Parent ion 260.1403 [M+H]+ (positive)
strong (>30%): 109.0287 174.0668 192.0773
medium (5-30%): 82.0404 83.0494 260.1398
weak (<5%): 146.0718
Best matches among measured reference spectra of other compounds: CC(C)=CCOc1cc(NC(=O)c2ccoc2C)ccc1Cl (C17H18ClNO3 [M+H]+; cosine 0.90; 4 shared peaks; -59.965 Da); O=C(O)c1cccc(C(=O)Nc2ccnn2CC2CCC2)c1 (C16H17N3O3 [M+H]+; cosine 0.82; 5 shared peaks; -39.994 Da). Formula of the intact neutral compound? C14H17N3O2. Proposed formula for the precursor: C14H18N3O2+. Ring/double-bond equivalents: 8. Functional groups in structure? amide; furan; pyrazole. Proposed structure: c1coc(C)c1C(=O)Nc1ccnn1C1CCCC1. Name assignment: N-(1-cyclopentyl-1H-pyrazol-5-yl)-2-methylfuran-3-carboxamide. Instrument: Bruker timsTOF Pro 2. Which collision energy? 20/40/60 eV combined. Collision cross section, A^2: 161.8.
